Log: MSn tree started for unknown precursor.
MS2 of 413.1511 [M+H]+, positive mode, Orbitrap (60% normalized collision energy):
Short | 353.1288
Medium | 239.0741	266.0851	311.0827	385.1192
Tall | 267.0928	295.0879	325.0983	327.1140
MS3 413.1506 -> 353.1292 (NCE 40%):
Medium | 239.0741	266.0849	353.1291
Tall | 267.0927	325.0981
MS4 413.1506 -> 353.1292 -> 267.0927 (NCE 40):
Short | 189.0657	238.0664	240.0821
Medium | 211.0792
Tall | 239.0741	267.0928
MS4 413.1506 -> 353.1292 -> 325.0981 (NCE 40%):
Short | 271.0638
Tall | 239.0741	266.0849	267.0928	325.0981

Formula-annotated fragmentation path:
C22H22FN2O5+ -(C2H4O2)-> C20H18FN2O3+ -(C4H6O2)-> C16H12FN2O+
C22H22FN2O5+ -(C2H4O2)-> C20H18FN2O3+ -(C2H4)-> C18H14FN2O3+
Q: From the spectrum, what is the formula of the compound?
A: C22H21FN2O5
Q: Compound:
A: ETHYL 2-{[2-(4-FLUOROPHENYL)-6-(2-METHOXYACETAMIDO)QUINOLIN-4-YL]OXY}ACETATE
Q: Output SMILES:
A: CCOC(=O)COc1cc(-c2ccc(F)cc2)nc2ccc(NC(=O)COC)cc12
